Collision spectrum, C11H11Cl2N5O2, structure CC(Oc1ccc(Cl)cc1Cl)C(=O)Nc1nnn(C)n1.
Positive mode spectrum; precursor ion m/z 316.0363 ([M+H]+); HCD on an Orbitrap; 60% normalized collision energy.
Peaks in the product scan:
55.0176 34.2; 71.0474 92.1; 84.0552 31.2; 99.0535 69.2; 100.0613 100.0; 112.0501 21.4; 125.0149 25.5; 126.0770 38.1
